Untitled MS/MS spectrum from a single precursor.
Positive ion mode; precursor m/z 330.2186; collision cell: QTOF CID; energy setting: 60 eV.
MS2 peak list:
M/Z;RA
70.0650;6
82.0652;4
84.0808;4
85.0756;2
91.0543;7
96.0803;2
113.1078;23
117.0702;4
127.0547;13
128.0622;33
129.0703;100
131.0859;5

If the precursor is [M+H]+, then M = 330.2186 - 1.0073 = 329.2113 Da.
Neutral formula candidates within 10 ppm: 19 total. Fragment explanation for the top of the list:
C19H27N3O2 +3.0 ppm, 98%
C9H25F2N9O2 +4.2 ppm, 68%
C14H25F2N7 -8.0 ppm, 42%
C24H27N -9.2 ppm, 86%
m/z 113.1078 fits C19H27N3O2 (as C6H13N2+) and rules out C24H27N.
The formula C19H27N3O2 best accounts for the observed fragments, at +3.0 ppm and RDBE 8.
MS2 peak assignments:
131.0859 C10H11+, loss of C9H17N3O2
129.0703 C10H9+, loss of C9H19N3O2
128.0622 C10H8+, loss of C9H20N3O2
127.0547 C10H7+, loss of C9H21N3O2
113.1078 C6H13N2+, loss of C13H15NO2
91.0543 C7H7+, loss of C12H21N3O2; benzyl/tropylium
70.0650 C4H8N+, loss of C15H20N2O2
Substructure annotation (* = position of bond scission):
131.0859 *C1CCc2ccccc2C1
129.0703 *C1CCc2ccccc2C1
113.1078 *CN1CCCN(*)CC1
Identified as NC(=O)CN1CCCN(C(=O)CC2CCc3ccccc3C2)CC1 (molecular formula C19H27N3O2).
